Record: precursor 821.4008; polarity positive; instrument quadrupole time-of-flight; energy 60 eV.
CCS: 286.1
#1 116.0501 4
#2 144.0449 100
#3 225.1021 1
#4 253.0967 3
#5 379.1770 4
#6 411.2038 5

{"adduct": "[2M+H]+", "neutral_mass": "410.1954", "formula": "C22H26N4O4", "smiles": "COC1(c2nc(C3CCOCC3)no2)CCN(C(=O)c2cccc3cc[nH]c23)CC1"}
